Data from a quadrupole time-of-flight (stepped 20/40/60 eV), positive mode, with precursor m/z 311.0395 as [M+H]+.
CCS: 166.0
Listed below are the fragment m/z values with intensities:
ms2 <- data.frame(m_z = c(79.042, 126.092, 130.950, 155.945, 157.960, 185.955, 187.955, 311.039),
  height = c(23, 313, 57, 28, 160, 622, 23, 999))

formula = C13H15BrN2O2
name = 3-bromo-5-{octahydrocyclopenta[b][1,4]oxazine-4-carbonyl}pyridine
smiles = C1CCC2OCCN(C(=O)c3cncc(Br)c3)C12
